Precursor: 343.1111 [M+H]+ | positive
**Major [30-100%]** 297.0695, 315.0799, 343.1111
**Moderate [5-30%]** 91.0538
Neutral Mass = 342.1038
Formula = C18H18N2O3S
Neutral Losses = C2H4 (ethylene) to 315.0799, C2H6O (ethanol) to 297.0695
Groups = ester; benzene ring; thiophene; pyrimidine
Smiles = CCOC(=O)c1sc(C)c2c(=O)n(Cc3ccccc3)c(C)nc12
Name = ethyl 3-benzyl-2,5-dimethyl-4-oxo-3,4-dihydrothieno[3,4-d]pyrimidine-7-carboxylate
Instrument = Orbitrap ID-X
Collision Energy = NCE 20%
